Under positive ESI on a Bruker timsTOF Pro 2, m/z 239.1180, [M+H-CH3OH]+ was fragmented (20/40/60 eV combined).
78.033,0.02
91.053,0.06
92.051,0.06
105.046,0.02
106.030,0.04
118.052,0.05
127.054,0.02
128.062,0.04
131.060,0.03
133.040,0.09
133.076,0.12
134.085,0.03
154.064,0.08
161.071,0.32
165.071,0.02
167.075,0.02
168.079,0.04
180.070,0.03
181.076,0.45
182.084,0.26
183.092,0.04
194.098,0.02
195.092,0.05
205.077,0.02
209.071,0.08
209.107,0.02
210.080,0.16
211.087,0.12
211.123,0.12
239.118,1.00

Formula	C16H18N2O2
Fragments	182.084 C12H10N2+; 181.076 C12H9N2+; 161.071 C9H9N2O+
Diagnostic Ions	91.053 = benzyl/tropylium
Smiles	CCN(C(=O)C(OC)c1ccccc1)c1cccnc1
